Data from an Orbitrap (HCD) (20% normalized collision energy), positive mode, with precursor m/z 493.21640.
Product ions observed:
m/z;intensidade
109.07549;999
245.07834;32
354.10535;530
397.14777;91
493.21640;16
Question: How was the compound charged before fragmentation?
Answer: [M+H]+
Question: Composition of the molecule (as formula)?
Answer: C23H27F3N6O3
Question: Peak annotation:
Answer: 397.14777 C18H20F3N4O3+; 245.07834 C12H12F3O2+; 109.07549 C6H9N2+
Question: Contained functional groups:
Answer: amide, methoxy, benzene ring, pyrazole, trifluoromethyl
Question: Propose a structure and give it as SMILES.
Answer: COc1ccc(C2CC(C(F)(F)F)n3ncc(C(=O)N(C)Cc4cnn(C)c4C)c3N2)cc1OC
